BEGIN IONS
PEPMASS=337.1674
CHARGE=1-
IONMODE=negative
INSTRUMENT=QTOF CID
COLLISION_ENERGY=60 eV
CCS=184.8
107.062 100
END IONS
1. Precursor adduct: [M-H]-
2. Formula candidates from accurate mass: C19H22N4O2 (+1.2 ppm), C13H28Cl2N6 (-1.7 ppm), C11H26N6O4S (+3.1 ppm), C17H21F3N4 (+8.4 ppm), C11H23FN6O5 (+9.7 ppm); 39 CHNOPSFCl formulas within 10 ppm
3. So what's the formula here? C19H22N4O2
4. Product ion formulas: 107.062 C6H7N2-
5. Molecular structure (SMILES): Cc1cnccc1NC(=O)NCC1CC(=O)N(Cc2ccccc2)C1
